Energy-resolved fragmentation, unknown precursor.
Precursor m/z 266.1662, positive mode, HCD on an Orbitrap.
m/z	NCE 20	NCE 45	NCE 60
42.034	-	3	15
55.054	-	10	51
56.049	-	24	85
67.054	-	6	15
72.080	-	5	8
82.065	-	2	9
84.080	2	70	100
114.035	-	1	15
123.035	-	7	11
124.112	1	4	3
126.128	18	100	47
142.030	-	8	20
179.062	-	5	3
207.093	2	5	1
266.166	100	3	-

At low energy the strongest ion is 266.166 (C14H21FN3O+), but at high energy 84.080 (C5H10N+) outgrows it.
ADDUCT: [M+H]+
FORMULA: C14H20FN3O
SMILES: CC(C)N1CCC(NC(=O)c2ccc(F)cn2)CC1
